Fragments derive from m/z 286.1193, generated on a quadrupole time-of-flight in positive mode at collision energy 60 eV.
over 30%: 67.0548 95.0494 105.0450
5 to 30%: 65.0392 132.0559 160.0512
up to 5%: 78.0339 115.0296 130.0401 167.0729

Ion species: [M+H]+. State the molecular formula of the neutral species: C15H15N3O3. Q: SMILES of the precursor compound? COC(=O)c1cccc2[nH]c(NC(=O)C3=CCCC3)nc12.
